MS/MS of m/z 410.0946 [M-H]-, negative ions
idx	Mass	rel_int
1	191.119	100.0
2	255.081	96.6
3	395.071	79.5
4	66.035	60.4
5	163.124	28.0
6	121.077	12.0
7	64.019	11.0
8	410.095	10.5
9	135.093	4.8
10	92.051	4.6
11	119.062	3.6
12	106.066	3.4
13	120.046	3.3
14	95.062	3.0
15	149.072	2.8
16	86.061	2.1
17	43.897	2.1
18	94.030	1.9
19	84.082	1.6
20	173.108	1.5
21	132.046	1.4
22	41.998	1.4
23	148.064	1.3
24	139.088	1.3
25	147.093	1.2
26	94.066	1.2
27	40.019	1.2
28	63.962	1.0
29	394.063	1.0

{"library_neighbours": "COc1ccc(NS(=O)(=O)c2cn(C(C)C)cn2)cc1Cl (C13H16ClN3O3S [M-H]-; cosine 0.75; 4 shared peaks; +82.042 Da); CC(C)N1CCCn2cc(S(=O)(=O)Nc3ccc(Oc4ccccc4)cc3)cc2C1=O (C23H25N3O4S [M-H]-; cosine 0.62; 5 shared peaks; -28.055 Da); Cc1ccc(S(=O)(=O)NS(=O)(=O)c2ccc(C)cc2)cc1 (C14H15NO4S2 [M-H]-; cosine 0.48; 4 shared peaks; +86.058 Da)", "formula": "C18H22ClN3O4S", "fragments": "395.071 C17H18ClN3O4S-; 255.081 C11H15N2O3S-; 191.119 C11H15N2O-", "name": "N-(3-CHLORO-4-METHOXYPHENYL)-1-OXO-2-(PROPAN-2-YL)-1H,2H,3H,4H,5H-PYRROLO[1,2-A][1,4]DIAZEPINE-8-SULFONAMIDE", "smiles": "COc1ccc(NS(=O)(=O)c2cc3n(c2)CCCN(C(C)C)C3=O)cc1Cl", "instrument": "Orbitrap ID-X, MSn scans merged into one pseudo-MS2", "collision_energy": "stepped or merged NCE 20/40/45/60"}
